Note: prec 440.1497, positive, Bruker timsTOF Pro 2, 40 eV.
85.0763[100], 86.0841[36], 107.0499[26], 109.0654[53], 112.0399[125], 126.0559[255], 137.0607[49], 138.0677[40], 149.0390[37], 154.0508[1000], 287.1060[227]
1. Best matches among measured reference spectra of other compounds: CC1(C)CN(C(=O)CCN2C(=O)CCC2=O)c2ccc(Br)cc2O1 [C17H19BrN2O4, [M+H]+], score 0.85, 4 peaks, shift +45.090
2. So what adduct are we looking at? [M+H]+
3. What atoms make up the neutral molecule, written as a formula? C19H25N3O7S
4. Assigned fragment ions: 287.1060 C12H19N2O4S+; 154.0508 C7H8NO3+; 137.0607 C8H9O2+; 126.0559 C6H8NO2+; 112.0399 C5H6NO2+; 109.0654 C7H9O+; 86.0841 C4H10N2+; 85.0763 C4H9N2+
5. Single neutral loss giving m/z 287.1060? C7H7NO3
6. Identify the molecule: 1-{3-[4-(2,5-dimethoxybenzenesulfonyl)piperazin-1-yl]-3-oxopropyl}pyrrolidine-2,5-dione
7. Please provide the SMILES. COc1ccc(OC)c(S(=O)(=O)N2CCN(C(=O)CCN3C(=O)CCC3=O)CC2)c1
